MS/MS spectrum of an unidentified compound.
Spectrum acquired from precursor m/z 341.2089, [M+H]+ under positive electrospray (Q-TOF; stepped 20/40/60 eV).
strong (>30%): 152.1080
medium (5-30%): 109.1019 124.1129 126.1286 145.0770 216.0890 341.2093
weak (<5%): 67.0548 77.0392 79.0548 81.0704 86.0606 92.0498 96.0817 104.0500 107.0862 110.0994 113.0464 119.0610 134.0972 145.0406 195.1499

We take [M+H]+, so the intact neutral weighs 341.2089 - 1.0073 = 340.2016 Da.
With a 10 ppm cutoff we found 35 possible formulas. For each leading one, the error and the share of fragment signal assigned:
C18H24N6O +1.4 ppm, 98%
C15H25FN6O2 -2.0 ppm, 88%
C16H29N4O2P -3.5 ppm, 88%
C17H28N2O5 +5.3 ppm, 91%
Since C18H24N6O explains more fragment intensity than any rival, it was chosen (+1.4 ppm, RDBE 10).
Interpreting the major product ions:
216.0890 C10H10N5O+, loss of C8H15N
152.1080 C9H14NO+, loss of C9H11N5
134.0972 C9H12N+, loss of C9H13N5O
126.1286 C8H16N+, loss of C10H9N5O
124.1129 C8H14N+, loss of C10H11N5O
109.1019 C8H13+, loss of C10H12N6O
Correct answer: CC(NC(=O)N1CCCC2CCCC21)c1nnnn1-c1ccccc1 with formula C18H24N6O
